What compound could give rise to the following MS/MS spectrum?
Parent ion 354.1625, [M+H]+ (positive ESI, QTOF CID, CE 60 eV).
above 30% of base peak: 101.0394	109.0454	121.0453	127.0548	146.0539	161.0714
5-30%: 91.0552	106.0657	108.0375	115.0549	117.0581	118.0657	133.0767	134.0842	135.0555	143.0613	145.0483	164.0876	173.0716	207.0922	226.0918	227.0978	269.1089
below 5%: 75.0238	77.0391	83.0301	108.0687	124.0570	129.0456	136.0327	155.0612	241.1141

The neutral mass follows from [M+H]+ as 354.1625 - 1.0073 = 353.1552 Da.
54 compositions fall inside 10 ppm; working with C20H20FN3O2 (+3.6 ppm; RDBE 12).
Diagnostic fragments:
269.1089 C16H14FN2O+, loss of C4H7NO
227.0978 C14H12FN2+, loss of C6H9NO2
207.0922 C14H11N2+, loss of C6H10FNO2
164.0876 C10H11FN+, loss of C10H10N2O2
161.0714 C9H9N2O+, loss of C11H12FNO
134.0842 C8H10N2+, loss of C12H11FNO2
121.0453 C8H6F+, loss of C12H15N3O2
118.0657 C8H8N+, loss of C12H13FN2O2
109.0454 C7H6F+, loss of C13H15N3O2; fluorobenzyl
Name: N-cyclopropyl-2-(4-fluorophenyl)-2-[(2-oxo-1,2,3,4-tetrahydroquinolin-7-yl)amino]acetamide; Formula: C20H20FN3O2; SMILES: c12ccc(NC(C(=O)NC3CC3)c3ccc(F)cc3)cc1NC(=O)CC2
